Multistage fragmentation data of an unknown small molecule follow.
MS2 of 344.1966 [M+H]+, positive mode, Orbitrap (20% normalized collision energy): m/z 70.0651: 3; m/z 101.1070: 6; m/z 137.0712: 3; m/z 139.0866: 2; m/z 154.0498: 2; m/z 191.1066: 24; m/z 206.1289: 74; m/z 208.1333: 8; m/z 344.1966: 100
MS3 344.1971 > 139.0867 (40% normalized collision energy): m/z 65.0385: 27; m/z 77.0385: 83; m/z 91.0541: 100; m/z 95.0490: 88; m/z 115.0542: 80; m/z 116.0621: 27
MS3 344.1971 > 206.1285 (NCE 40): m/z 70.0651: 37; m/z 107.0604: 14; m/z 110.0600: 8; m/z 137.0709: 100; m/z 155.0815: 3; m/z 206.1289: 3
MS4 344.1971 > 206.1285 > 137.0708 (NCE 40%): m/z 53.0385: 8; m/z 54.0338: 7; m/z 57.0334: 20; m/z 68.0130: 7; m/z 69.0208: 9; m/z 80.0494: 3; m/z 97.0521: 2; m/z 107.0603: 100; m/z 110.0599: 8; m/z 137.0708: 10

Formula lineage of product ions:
C19H26N3O3+ -(C12H15NO2)-> C7H11N2O+
C19H26N3O3+ -(C8H10O2)-> C11H16N3O+ -(C4H7N)-> C7H9N2O+
Formula: C19H25N3O3
Smiles: COc1ccc(C2CCCN2Cc2n[nH]c3c2COCC3)c(OC)c1
